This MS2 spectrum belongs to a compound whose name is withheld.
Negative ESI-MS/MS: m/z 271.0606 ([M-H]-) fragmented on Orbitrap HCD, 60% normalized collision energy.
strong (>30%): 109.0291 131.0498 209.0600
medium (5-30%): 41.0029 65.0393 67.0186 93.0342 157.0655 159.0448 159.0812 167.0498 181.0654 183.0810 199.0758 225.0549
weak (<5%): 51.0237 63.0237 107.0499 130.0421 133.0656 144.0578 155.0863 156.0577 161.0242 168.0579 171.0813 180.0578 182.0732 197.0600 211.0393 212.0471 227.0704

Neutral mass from [M-H]-: 271.0606 + 1.0073 = 272.0679 Da.
Accurate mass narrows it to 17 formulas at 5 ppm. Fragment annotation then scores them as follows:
C10H13ClN4O3 +1.0 ppm, 91%
C13H14F2O2S -1.4 ppm, 83%
C9H13N4O4P +1.6 ppm, 80%
C15H12O5 -2.2 ppm, 100%
C8H9FN6O4 +3.5 ppm, 79%
m/z 183.0810: C13H11O- (C15H12O5); unassigned (C10H13ClN4O3).
Chosen: C15H12O5. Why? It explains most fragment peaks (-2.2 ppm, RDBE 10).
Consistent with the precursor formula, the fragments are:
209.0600 C14H9O2-, loss of CH2O3
181.0654 C13H9O-, loss of C2H2O4
131.0498 C9H7O-, loss of C6H4O4
109.0291 C6H5O2-, loss of C9H6O3
65.0393 C5H5-, loss of C10H6O5
Observed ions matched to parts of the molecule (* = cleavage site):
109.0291 *c1c(O)cccc1O
Spectrum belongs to 3-(2,6-dihydroxyphenyl)-4-hydroxy-6-methyl-3H-2-benzofuran-1-one (C15H12O5); structure given as Cc1cc(O)c2c(c1)C(=O)OC2c1c(O)cccc1O.
Class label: Benzofuranones
